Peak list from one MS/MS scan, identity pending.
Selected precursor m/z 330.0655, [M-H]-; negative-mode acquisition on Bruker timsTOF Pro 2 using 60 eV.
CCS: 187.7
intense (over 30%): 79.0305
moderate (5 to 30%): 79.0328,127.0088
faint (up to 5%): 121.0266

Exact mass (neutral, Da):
331.0724
What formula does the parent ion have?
C16H13ClN3O3-
Give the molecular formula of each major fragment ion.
79.0305 C4H3N2-
Annotate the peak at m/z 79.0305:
C4H3N2-
Seeing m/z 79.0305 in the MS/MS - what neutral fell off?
C12H10ClNO3
Identify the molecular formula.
C16H14ClN3O3
What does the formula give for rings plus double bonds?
11
Which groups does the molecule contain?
carboxylic acid, amide, benzene ring, aryl chloride
What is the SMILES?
O=C(O)c1cnc(C(=O)NC2(c3ccccc3Cl)CCC2)cn1
